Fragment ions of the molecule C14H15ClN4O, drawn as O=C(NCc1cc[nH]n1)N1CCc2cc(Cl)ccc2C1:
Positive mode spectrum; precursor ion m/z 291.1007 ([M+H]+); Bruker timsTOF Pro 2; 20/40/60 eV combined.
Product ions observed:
81.0459, 21%;
115.0552, 14%;
116.0623, 13%;
124.0514, 11%;
130.0661, 6%;
132.0813, 5%;
133.0892, 4%;
139.0318, 8%;
140.0505, 8%;
141.0580, 11%;
151.0318, 12%;
159.0688, 12%;
168.0587, 100%;
176.0271, 29%;
194.0375, 30%;
291.1014, 6%
